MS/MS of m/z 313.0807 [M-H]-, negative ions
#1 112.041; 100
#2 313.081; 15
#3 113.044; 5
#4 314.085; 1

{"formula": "C14H13F3N2O3", "fragments": "112.041 C5H6NO2-", "smiles": "O=C(NCCN1C(=O)CCCC1=O)c1cc(F)c(F)c(F)c1", "instrument": "Bruker timsTOF Pro 2", "collision_energy": "20 eV", "ccs": "162.5"}
